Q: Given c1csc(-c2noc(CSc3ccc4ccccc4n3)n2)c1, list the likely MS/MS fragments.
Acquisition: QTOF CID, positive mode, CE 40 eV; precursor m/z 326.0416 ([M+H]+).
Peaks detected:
| m/z | rel. int. | ion |
|---|---|---|
| 116.0623 | 6 |  |
| 128.0500 | 67 | C9H6N+ |
| 130.0643 | 2 | C9H8N+ |
| 174.0380 | 100 | C10H8NS+ |
| 176.0346 | 5 |  |
| 202.0325 | 3 |  |
Collision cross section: 168.2
